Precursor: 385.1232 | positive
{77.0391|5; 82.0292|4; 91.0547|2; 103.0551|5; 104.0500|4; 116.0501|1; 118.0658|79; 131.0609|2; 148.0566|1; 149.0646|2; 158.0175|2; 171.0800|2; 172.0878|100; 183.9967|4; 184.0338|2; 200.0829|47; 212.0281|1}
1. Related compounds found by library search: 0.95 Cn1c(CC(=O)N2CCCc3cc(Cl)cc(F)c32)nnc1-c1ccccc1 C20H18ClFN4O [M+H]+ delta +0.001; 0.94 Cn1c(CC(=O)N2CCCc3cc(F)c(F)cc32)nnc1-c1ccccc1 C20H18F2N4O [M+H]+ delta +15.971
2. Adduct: [M+H]+
3. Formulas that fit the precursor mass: C23H19F3S (-0.1 ppm), C20H18ClFN4O (+1.6 ppm), C14H25O10P (-6.8 ppm); 156 CHNOPSFCl formulas within 10 ppm
4. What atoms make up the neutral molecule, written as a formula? C20H18ClFN4O
5. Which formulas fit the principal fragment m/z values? 183.9967 C8H4ClFNO+, 82.0292 C4H4NO+, 77.0391 C6H5+
6. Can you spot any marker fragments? 91.0547 = benzyl/tropylium; 77.0391 = phenyl
7. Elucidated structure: Cn1c(CC(=O)N2CCCc3c(Cl)ccc(F)c32)nnc1-c1ccccc1
8. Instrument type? Bruker timsTOF Pro 2
9. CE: 60 eV
10. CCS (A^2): 192.4
